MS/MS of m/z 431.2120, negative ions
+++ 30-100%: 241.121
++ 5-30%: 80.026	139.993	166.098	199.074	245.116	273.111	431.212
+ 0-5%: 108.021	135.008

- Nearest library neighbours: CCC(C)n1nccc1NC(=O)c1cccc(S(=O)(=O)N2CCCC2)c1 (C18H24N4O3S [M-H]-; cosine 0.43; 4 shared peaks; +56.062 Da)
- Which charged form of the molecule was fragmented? [M-H]-
- Which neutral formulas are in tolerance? C22H32N4O3S (-0.5 ppm), C25H28F4N2 (+1.0 ppm), C24H33ClN2O3 (+3.0 ppm); 65 CHNOPSFCl formulas within 5 ppm
- Which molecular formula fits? C22H32N4O3S
- Precursor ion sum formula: C22H31N4O3S-
- Compound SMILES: C1CCCC(N(CC)S(=O)(=O)c2ccc(C(=O)Nc3cc(C)nn3C(C)C)cc2)C1
- MS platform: Orbitrap ID-X
- Collision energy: NCE 45%
